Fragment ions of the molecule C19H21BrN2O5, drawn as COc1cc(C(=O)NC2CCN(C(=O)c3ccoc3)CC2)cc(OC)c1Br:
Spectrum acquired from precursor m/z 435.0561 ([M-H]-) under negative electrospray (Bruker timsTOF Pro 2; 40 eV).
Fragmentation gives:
strong (>30%): 78.919
medium (5-30%): 163.052 435.051 110.027 146.061
Collision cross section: 204.9
